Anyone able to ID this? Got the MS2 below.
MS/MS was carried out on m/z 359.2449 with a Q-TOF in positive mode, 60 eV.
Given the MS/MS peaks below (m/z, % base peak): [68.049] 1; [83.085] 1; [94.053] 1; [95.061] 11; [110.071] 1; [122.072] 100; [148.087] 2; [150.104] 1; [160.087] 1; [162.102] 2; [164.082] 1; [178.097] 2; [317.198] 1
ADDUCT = [M+H]+
NEUTRAL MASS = 358.2369
FORMULA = C20H30N4O2
NAME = 8-(1,3-dimethylcyclobutanecarbonyl)-6,6-dimethyl-2-(6-methylpyrimidin-4-yl)-5-oxa-2,8-diazaspiro[3.5]nonane
SMILES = Cc1cc(N2CC3(CN(C(=O)C4(C)CC(C)C4)CC(C)(C)O3)C2)ncn1
